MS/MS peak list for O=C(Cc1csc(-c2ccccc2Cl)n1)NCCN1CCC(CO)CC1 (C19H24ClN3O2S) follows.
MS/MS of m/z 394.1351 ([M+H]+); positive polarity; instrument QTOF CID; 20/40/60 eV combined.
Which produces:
strong (>30%): 394.136 [C19H25ClN3O2S+] 279.036 [C13H12ClN2OS+] 235.010 [C11H8ClN2S+] 207.999 [C10H7ClNS+]
medium (5-30%): 235.994 [C11H7ClNOS+] 142.124 [C8H16NO+] 138.011 70.995
weak (<5%): 159.150 [C8H19N2O+] 142.033 116.108 [C6H14NO+]
